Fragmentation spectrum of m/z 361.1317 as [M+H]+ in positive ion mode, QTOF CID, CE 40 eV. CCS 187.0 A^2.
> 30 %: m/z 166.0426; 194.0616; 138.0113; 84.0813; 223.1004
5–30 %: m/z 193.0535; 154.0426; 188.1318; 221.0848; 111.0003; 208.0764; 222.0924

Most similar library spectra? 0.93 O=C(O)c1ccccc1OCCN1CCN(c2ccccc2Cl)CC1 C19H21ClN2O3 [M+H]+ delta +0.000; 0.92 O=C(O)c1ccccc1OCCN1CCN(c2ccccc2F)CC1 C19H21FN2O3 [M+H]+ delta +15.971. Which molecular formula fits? C19H21ClN2O3. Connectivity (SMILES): O=C(O)c1ccccc1OCCN1CCN(c2ccc(Cl)cc2)CC1.
